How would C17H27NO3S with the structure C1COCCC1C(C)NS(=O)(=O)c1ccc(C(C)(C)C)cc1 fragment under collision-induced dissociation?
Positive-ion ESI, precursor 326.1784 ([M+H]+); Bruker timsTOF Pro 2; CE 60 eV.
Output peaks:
m/z (Th):
65.039 67.054 69.070 71.049 77.039 79.054 83.086 91.055 93.070 95.087 103.055 105.071 107.086 115.056 117.071 118.077 131.087 133.102
relative abundance:
6 22 14 4 27 17 2 95 20 29 13 100 2 24 25 18 12 23
ion:
[C5H5+] [C5H7+] [C5H9+] [C4H7O+] [C6H5+] [C6H7+] [C6H11+] - [C7H9+] [C7H11+] - - - [C9H7+] [C9H9+] [C9H10+] [C10H11+] [C10H13+]
Collision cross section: 178.2
